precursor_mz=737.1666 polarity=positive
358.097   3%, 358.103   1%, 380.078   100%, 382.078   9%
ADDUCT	[2M+Na]+
FORMULA	C15H19NO7S
INSTRUMENT	Bruker timsTOF Pro 2
COLLISION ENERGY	20 eV
CCS	259.1
